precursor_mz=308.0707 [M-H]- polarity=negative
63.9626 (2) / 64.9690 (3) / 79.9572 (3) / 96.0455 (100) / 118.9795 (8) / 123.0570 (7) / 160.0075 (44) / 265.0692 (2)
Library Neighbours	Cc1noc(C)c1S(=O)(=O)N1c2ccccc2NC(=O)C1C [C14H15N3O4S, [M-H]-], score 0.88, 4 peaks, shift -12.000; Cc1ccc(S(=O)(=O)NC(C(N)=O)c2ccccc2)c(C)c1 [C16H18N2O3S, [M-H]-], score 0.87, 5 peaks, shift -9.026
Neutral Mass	309.0783
Formula	C13H15N3O4S
Groups	amide, sulfonamide, benzene ring
Smiles	O=C(N)C(NS(=O)(=O)c1c(C)noc1C)c1ccccc1
Instrument	Bruker timsTOF Pro 2
Collision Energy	40 eV
Ccs	163.7
